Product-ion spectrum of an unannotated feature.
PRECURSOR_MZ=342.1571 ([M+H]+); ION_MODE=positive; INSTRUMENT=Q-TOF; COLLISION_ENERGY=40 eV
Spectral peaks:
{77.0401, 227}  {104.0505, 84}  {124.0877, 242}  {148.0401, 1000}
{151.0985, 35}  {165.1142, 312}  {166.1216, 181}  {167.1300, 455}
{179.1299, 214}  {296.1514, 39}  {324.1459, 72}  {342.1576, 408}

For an [M+H]+ ion, the uncharged species has mass 342.1571 - 1.0073 = 341.1498 Da.
formula_candidates=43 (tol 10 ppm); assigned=C17H19N5O3; error=+3.0 ppm; rdbe=11
Annotated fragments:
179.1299 C9H15N4+, loss of C8H5NO3
167.1300 C8H15N4+, loss of C9H5NO3
165.1142 C8H13N4+, loss of C9H7NO3
148.0401 C8H6NO2+, loss of C9H14N4O
124.0877 C6H10N3+, loss of C11H10N2O3
104.0505 C7H6N+, loss of C10H14N4O3
77.0401 C6H5+, loss of C11H15N5O3; phenyl
Give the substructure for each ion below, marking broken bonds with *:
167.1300 *N1CCn2c(nnc2C(C)C)C1
165.1142 *N1CCn2c(nnc2C(C)C)C1
148.0401 *Cn1c(=O)oc2ccccc21
We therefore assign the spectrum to CC(C)c1nnc2n1CCN(C(=O)Cn1c(=O)oc3ccccc31)C2, a compound of formula C17H19N5O3.
